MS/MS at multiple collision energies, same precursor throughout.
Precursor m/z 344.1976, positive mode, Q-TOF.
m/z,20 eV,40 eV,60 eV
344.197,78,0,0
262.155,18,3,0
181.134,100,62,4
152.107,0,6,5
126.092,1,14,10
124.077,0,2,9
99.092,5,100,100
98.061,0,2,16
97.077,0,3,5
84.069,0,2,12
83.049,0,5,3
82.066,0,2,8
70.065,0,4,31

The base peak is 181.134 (C10H17N2O+) when the collision energy is low and 99.092 (C5H11N2+) when it is high.
Fragmented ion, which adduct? [M+H]+
MS2 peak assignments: 262.155 C14H20N3O2+; 181.134 C10H17N2O+; 126.092 C7H12NO+; 99.092 C5H11N2+; 98.061 C5H8NO+; 84.069 C4H8N2+; 70.065 C4H8N+
Molecular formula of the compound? C19H25N3O3
In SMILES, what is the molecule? O=C(C1CCC1)N1CCN(CC(=O)N2CCOc3ccccc32)CC1
